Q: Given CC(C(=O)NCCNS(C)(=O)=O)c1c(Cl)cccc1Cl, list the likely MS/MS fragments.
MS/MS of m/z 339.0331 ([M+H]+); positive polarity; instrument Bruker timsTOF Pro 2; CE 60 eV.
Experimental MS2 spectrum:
Peak m/z;I;label
74.0151;30;C6H2+
75.0229;97;C6H3+
101.0389;798;C8H5+
102.0466;977;C8H6+
122.0273;35;C3H8NO2S+
129.0451;66;
137.0155;999;C8H6Cl+
172.9923;399;C8H7Cl2+
